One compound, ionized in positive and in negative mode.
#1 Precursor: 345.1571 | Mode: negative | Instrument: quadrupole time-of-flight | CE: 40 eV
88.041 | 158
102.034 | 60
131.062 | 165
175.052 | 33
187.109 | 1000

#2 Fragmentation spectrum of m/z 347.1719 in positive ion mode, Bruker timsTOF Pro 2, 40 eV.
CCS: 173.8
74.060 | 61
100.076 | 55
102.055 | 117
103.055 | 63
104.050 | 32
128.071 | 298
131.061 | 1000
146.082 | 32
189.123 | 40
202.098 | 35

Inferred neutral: 346.1644 from 345.1571 as [M-H]-; 346.1646 from 347.1719 as [M+H]+
FORMULA: C17H22N4O4
FRAGMENTS: from the [M-H]- precursor, 187.109 C8H15N2O3-, 175.052 C9H7N2O2-, 131.062 C8H7N2-, 102.034 C7H4N-, 88.041 C3H6NO2-
SMILES: CN(CC(=O)O)CC1CN(C(=O)Cn2ncc3ccccc32)CCO1
